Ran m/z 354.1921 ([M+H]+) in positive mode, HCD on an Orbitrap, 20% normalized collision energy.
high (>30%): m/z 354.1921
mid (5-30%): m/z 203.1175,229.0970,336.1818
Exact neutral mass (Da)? 353.1852
Formulas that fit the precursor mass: C19H23N5O2 (-1.0 ppm), C10H25FN9O2P (-1.3 ppm), C14H26F3N5S (-3.6 ppm); 17 CHNOPSFCl formulas within 5 ppm
Formula: C19H23N5O2
Precursor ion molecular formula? C19H24N5O2+
From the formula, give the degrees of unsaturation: 11
Candidate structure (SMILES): CC(C)c1cc(NC(=O)c2ccc3c(c2)[nH]c(=O)n3C2CCCC2)n[nH]1
